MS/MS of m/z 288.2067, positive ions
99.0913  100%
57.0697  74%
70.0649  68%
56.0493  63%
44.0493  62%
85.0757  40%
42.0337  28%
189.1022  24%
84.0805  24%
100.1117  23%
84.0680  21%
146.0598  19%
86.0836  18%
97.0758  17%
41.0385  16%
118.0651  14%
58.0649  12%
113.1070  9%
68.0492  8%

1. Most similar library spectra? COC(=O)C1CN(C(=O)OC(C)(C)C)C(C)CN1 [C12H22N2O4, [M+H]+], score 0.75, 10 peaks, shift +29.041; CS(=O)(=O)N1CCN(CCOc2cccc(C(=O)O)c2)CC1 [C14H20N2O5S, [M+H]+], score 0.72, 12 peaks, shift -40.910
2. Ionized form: [M+H]+
3. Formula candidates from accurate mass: C7H23F2N9O (+0.2 ppm), C17H25N3O (-1.2 ppm), C12H25F4N3 (+3.4 ppm), C10H22FN9 (+4.2 ppm)
4. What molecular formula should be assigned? C17H25N3O
5. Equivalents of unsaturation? 7
6. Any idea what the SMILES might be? C(C)(C)CN1CCN(CCOc2cccc(C#N)c2)CC1
7. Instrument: Orbitrap ID-X
8. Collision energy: NCE 60
